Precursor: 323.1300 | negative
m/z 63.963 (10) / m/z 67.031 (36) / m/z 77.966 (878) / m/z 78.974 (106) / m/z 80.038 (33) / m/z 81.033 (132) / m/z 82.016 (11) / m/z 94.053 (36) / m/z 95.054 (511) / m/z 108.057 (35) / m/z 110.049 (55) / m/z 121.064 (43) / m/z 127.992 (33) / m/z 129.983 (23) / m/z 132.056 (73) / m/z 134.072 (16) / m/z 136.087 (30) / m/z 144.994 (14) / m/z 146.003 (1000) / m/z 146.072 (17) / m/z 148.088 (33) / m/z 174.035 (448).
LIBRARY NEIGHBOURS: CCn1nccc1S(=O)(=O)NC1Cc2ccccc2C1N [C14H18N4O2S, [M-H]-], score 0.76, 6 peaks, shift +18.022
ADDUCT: [M-H]-
FORMULA: C13H20N6O2S
FRAGMENTS: 174.035 C5H8N3O2S-; 146.003 C3H4N3O2S-; 77.966 NO2S-
GROUPS: sulfonamide, piperidine, imidazole
SMILES: CCn1cnc(S(=O)(=O)N2CCCCC2c2n[nH]c(C)n2)c1
INSTRUMENT: Bruker timsTOF Pro 2
COLLISION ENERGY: 60 eV
CCS: 170.8
